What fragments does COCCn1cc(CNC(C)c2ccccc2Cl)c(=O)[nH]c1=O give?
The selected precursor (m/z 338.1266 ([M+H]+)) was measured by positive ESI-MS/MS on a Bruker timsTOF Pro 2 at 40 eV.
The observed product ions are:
(183.077 100) C8H11N2O3+,(153.066 14) C7H9N2O2+,(151.050 5) C7H7N2O2+,(140.071 58)
(139.031 45) C8H8Cl+,(125.035 8) C5H5N2O2+,(112.076 6),(110.060 8)
(108.044 18),(103.054 28) C8H7+,(86.060 7),(82.066 5)
(82.029 5),(80.050 19),(77.039 4) C6H5+
Collision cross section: 177.4
